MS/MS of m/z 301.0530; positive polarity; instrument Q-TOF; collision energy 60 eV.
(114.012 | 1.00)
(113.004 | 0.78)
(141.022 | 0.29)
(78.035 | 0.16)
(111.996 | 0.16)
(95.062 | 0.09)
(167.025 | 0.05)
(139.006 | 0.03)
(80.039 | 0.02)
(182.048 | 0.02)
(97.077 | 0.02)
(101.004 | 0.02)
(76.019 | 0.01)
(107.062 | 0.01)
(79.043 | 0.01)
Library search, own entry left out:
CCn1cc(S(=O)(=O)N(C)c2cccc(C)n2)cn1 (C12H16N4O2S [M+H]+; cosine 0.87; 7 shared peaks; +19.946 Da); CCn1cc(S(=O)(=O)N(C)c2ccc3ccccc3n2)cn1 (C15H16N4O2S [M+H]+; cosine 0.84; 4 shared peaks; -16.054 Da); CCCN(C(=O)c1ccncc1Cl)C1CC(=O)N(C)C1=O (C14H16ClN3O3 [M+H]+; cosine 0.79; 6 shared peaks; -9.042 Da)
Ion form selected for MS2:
[M+H]+
Anyone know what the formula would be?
C11H13ClN4O2S
Suggested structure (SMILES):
Cc1nc(S(=O)(=O)N(C)c2ccc(Cl)cn2)cn1C
Which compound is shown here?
N-(5-chloropyridin-2-yl)-N,1,2-trimethyl-1H-imidazole-4-sulfonamide
